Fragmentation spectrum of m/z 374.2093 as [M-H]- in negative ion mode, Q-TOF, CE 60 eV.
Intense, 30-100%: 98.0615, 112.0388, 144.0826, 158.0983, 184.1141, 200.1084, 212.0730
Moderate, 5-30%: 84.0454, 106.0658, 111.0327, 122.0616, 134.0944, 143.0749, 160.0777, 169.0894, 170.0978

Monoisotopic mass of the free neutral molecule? 375.2158
Formula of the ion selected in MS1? C20H28N3O4-
Label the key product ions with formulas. 212.0730 C13H10NO2-, 184.1141 C13H14N-, 158.0983 C11H12N-, 144.0826 C10H10N-, 98.0615 C5H8NO-
Deduce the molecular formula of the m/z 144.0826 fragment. C10H10N-
What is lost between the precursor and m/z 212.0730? C7H18N2O2
What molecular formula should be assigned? C20H29N3O4
Unsaturation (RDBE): 8
Functional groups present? carboxylic acid, amide, lactam, tertiary amine, benzene ring
Putative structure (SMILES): Cc1cc(C)c(N2CC(C(=O)N(CCN(C)C)CC(=O)O)CC2=O)c(C)c1
